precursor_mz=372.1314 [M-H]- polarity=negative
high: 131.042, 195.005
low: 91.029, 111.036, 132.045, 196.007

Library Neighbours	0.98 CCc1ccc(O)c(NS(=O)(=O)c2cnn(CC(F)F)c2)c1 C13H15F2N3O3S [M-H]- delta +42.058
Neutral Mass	373.1384
Formula	C15H21F2N5O2S
Groups	sulfonamide; pyrazole
Smiles	O=S(=O)(Nc1cc(C2CCCCCC2)[nH]n1)c1cnn(CC(F)F)c1
Instrument	Bruker timsTOF Pro 2
Collision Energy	40 eV
Ccs	200.5
